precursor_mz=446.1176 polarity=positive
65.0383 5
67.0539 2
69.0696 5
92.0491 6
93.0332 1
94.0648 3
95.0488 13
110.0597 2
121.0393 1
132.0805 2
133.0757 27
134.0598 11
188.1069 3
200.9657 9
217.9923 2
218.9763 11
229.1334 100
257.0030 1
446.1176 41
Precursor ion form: [M+H]+. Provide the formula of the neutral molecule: C20H24BrN5O2. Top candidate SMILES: CC(=NNC(=O)c1nn(C)c(C)c1Br)c1ccc(NC(=O)C2CCCC2)cc1. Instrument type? Orbitrap ID-X. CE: merged NCE 20/30/60.
